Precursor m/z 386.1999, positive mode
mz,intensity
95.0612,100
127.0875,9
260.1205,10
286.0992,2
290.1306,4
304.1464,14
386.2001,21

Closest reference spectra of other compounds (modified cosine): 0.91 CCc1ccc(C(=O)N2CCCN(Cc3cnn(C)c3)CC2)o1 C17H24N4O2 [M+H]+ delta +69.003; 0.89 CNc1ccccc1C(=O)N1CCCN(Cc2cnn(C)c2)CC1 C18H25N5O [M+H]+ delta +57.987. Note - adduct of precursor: [M+H]+. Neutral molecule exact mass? 385.1914. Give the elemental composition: C20H24FN5O2. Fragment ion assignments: 304.1464 C16H19FN3O2+, 290.1306 C15H17FN3O2+, 260.1205 C14H15FN3O+, 127.0875 C6H11N2O+. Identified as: 7-fluoro-4-methoxy-2-{4-[(1-methyl-1H-pyrazol-4-yl)methyl]-1,4-diazepane-1-carbonyl}-1H-indole. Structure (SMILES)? COc1ccc(F)c2[nH]c(C(=O)N3CCCN(Cc4cnn(C)c4)CC3)cc12. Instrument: Bruker timsTOF Pro 2. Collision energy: 20 eV. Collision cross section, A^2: 196.9.
